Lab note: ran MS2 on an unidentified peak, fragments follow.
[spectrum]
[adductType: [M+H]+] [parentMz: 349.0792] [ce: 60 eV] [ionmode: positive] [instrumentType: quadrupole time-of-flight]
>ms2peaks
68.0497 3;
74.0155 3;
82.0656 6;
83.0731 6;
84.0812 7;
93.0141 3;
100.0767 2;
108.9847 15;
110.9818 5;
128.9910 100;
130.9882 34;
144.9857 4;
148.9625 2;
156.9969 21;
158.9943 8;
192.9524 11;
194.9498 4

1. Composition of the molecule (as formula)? C14H18ClFN2O3S
2. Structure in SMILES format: CN(C)C(=O)C1CCCN(S(=O)(=O)c2cccc(Cl)c2F)C1
3. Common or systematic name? 1-(3-chloro-2-fluorobenzenesulfonyl)-N,N-dimethylpiperidine-3-carboxamide
